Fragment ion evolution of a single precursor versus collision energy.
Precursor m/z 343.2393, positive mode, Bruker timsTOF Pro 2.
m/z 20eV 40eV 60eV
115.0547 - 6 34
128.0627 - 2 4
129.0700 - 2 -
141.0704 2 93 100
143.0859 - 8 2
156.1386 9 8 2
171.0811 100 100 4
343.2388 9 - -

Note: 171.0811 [C12H11O+] is the top peak at low CE, replaced by 141.0704 [C11H9+] once the energy is high.
What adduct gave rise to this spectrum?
[M+H]+
Formula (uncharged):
C21H30N2O2
Give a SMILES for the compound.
C(C)(O)CN1CCC(CNCc2c(OC)ccc3ccccc23)CC1
Proper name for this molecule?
1-[4-({[(2-methoxynaphthalen-1-yl)methyl]amino}methyl)piperidin-1-yl]propan-2-ol
